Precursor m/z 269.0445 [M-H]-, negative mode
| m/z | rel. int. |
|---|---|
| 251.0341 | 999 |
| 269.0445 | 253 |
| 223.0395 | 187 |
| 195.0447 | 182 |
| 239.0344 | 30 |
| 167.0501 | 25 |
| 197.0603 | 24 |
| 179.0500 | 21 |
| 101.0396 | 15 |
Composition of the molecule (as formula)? C15H10O5. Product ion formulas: 251.0341 C15H7O4-; 223.0395 C14H7O3-; 195.0447 C13H7O2-. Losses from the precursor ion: H2O (water) to 251.0341. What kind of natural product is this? Polyketides > Polycyclic aromatic polyketides. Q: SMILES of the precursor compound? C1(=O)c2ccccc2C(=O)c2cc(O)c(CO)c(O)c21. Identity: Lucidin. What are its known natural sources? Rubia tinctorum, Rubia wallichiana, Morinda citrifolia and others. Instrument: Orbitrap ID-X, MSn scans merged into one pseudo-MS2. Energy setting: stepped or merged NCE 20/30/40/60.
